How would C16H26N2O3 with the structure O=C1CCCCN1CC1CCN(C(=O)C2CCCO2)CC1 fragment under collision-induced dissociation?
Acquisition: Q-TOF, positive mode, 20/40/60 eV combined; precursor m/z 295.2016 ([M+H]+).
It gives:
71.049 (rel. 0.171) [C4H7O+] 84.081 (rel. 0.094) [C5H10N+] 98.097 (rel. 0.413) [C6H12N+] 112.076 (rel. 0.078) [C6H10NO+] 180.138 (rel. 0.082) [C11H18NO+] 197.165 (rel. 0.534) [C11H21N2O+] 277.191 (rel. 0.046) [C16H25N2O2+] 295.202 (rel. 1.000) [C16H27N2O3+]
Collision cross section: 168.7
